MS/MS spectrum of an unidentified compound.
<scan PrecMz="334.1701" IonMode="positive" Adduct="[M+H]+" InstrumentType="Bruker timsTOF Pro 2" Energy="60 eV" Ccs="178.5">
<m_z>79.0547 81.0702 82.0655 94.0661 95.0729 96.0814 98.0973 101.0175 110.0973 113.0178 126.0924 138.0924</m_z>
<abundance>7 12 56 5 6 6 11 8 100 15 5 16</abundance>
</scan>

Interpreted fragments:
138.0924 C8H12NO+; 110.0973 C7H12N+; 82.0655 C5H8N+
Give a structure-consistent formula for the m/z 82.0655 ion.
C5H8N+
Elemental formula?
C16H23N5OS
Inferred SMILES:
Cc1cc(C)n(CC2CCCCN2CC(=O)Nc2nccs2)n1
